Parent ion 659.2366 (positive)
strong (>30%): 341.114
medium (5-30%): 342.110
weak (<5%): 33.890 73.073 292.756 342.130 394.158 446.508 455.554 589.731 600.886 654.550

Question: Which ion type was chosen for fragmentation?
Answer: [2M+Na]+
Question: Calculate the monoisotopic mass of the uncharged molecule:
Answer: 318.1247
Question: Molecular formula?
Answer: C16H19ClN4O
Question: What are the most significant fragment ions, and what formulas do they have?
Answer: 341.114 C16H19ClN4NaO+
Question: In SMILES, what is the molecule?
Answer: CC1CC(N)CCN1C(=O)c1cc(-c2ccc(Cl)cc2)n[nH]1
Question: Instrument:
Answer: Bruker timsTOF Pro 2
Question: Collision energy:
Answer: 20/40/60 eV combined
Question: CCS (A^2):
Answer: 271.0
